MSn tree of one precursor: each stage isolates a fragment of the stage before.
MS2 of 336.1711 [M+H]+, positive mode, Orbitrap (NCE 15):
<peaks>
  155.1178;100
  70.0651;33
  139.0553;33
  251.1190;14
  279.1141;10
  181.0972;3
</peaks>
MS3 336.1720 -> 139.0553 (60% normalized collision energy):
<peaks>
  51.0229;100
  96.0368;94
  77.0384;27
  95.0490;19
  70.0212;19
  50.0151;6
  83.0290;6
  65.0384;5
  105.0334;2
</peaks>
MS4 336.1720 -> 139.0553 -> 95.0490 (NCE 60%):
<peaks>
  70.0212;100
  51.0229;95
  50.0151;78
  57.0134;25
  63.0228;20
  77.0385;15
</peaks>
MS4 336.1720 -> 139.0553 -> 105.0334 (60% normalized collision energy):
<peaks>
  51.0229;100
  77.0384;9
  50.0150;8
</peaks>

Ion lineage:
C17H23FN3O3+ -(C9H15N3O2)-> C8H8FO+ -(C2HF)-> C6H7O+
C17H23FN3O3+ -(C9H15N3O2)-> C8H8FO+ -(CH3F)-> C7H5O+
1. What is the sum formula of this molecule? C17H22FN3O3
2. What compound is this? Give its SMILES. COc1ccc(CNC(=O)N2CCCC2C(=O)NC2CC2)cc1F
